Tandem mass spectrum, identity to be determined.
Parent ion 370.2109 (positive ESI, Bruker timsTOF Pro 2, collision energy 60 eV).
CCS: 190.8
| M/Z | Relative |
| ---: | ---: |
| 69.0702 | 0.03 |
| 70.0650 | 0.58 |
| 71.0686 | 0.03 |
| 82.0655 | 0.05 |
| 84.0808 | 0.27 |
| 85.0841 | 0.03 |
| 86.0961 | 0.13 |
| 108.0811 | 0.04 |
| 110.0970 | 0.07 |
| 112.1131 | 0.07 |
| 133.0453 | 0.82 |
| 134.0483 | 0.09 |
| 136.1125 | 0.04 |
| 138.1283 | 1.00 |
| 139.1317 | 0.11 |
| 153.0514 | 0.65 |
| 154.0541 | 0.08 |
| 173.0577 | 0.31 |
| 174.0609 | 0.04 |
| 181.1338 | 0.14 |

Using [M+H]+, the arithmetic 370.2109 - 1.0073 gives 369.2036 Da for M.
The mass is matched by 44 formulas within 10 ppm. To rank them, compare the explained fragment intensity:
C19H26F3N3O +2.2 ppm, 96%
C14H24FN9O2 -0.2 ppm, 90%
C14H27N9OS -6.2 ppm, 87%
C21H30ClF2N +0.4 ppm, 85%
C22H25F2N3 +5.3 ppm, 85%
With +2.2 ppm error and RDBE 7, C19H26F3N3O fits the fragments better than the alternatives.
Fragment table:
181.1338 C10H17N2O+, loss of C9H10F3N
173.0577 C9H8F3+, loss of C10H19N3O
153.0514 C9H7F2+, loss of C10H20FN3O
138.1283 C9H16N+, loss of C10H11F3N2O
133.0453 C9H6F+, loss of C10H21F2N3O
112.1131 C7H14N+, loss of C12H13F3N2O
86.0961 C5H12N+, loss of C14H15F3N2O
84.0808 C5H10N+, loss of C14H17F3N2O; tetrahydropyridinium (piperidine type)
70.0650 C4H8N+, loss of C15H19F3N2O
Structural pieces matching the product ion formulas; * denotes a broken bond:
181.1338 *C(=O)NC1CC(N2CCCCC2)C1
173.0577 *Cc1ccccc1CC(F)(F)F
138.1283 *C1CC(N2CCCCC2)C1
86.0961 *N1CCCCC1
Assigned: 3-[3-(piperidin-1-yl)cyclobutyl]-1-{[2-(2,2,2-trifluoroethyl)phenyl]methyl}urea / C19H26F3N3O / O=C(NCc1ccccc1CC(F)(F)F)NC1CC(N2CCCCC2)C1
